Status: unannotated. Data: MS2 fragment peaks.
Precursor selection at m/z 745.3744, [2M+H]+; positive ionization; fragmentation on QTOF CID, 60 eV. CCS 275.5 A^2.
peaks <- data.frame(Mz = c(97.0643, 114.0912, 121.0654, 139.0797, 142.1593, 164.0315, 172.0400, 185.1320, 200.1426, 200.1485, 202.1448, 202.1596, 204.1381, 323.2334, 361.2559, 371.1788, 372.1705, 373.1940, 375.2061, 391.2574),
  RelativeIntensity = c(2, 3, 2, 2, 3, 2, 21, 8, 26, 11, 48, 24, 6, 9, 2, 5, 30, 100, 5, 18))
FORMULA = C24H24N2O2
SMILES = O=C(c1c[nH]c(=O)c2ccccc12)N1CC(c2ccccc2)C2CCCCC21
NAME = 4-(3-phenyl-octahydro-1H-indole-1-carbonyl)-1,2-dihydroisoquinolin-1-one
